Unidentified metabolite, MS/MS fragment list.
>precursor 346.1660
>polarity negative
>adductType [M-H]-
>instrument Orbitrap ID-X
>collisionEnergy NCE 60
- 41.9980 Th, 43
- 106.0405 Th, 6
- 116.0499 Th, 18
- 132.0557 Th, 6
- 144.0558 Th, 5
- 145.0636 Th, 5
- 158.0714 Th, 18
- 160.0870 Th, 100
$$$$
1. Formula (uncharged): C20H21N5O
2. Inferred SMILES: Cc1cc2ncc(CCCNC(=O)Cn3ccc4ccccc43)cn2n1
